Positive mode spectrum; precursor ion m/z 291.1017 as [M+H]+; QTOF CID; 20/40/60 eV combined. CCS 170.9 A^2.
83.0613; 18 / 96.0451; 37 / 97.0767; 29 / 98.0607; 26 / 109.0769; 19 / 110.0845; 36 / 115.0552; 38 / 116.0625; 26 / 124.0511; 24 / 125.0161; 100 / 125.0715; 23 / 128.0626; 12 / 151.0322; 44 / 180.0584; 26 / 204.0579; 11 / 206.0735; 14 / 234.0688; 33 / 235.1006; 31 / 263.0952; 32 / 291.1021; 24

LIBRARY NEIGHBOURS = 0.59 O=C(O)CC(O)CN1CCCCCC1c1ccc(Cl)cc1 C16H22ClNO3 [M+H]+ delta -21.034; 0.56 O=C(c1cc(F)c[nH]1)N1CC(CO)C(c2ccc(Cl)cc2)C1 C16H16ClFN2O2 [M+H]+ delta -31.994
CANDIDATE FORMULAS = C6H17Cl2FN8 (+2.4 ppm), C13H20Cl2N2O (-2.9 ppm), C14H15ClN4O (+3.4 ppm), C11H21ClF2O2S (+8.8 ppm); 45 CHNOPSFCl formulas within 10 ppm
FORMULA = C14H15ClN4O
FRAGMENTS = 151.0322 C9H8Cl+; 125.0161 C7H6Cl+; 124.0511 C5H6N3O+; 116.0625 C9H8+; 115.0552 C9H7+
SMILES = Cc1c(C(=O)N2CC(c3cccc(Cl)c3)C2)nnn1C
